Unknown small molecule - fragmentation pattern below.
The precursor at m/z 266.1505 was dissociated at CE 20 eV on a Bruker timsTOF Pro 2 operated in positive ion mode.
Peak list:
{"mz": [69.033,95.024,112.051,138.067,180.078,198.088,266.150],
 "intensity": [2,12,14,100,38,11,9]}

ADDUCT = [M+H]+
PRECURSOR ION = C13H20N3O3+
FORMULA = C13H19N3O3
SMILES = n1(CC2CCC2)nccc1C(=O)NC(C)CC(=O)O
